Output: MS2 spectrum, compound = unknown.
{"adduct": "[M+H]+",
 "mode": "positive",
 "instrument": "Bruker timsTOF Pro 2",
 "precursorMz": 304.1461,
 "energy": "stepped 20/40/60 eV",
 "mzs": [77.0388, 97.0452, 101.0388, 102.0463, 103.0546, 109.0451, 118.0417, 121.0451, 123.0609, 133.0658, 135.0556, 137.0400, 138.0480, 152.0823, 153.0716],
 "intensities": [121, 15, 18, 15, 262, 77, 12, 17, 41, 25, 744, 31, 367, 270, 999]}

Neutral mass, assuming [M+H]+: 304.1461 - 1.0073 = 303.1388 Da.
Candidates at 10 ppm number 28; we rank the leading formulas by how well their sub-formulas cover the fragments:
C9H18FN9S -0.6 ppm, 100%
C16H18FN3O2 +1.7 ppm, 100%
C9H15F2N9O +6.8 ppm, 100%
C13H19F2N3O3 -2.1 ppm, 99%
Fragment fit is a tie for C16H18FN3O2 and C9H18FN9S. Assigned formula C16H18FN3O2 (+1.7 ppm, RDBE 9).
Taking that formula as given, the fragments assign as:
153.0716 C9H10FO+, loss of C7H9N3O
152.0823 C7H10N3O+, loss of C9H9FO
135.0556 C7H7N2O+, loss of C9H12FNO
103.0546 C8H7+, loss of C8H12FN3O2
77.0388 C6H5+, loss of C10H14FN3O2; phenyl
Matched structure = N-[1-(5-fluoro-2-methoxyphenyl)ethyl]-4H,5H,6H-pyrrolo[1,2-b]pyrazole-2-carboxamide, C16H18FN3O2, COc1ccc(F)cc1C(C)NC(=O)c1cc2n(n1)CCC2
